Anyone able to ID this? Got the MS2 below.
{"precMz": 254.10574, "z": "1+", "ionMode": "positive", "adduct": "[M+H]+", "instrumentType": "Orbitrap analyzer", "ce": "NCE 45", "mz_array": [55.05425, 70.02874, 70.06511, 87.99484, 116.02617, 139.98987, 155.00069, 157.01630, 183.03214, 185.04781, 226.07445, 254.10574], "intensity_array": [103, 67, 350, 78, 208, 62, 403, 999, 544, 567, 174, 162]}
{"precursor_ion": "C12H17ClN3O+", "diagnostic_ions": "70.06511 = pyrrolinium (proline/pyrrolidine immonium)", "formula": "C12H16ClN3O", "rdbe": "6", "smiles": "CCNc1ncc(C(=O)N2CCCC2)cc1Cl"}
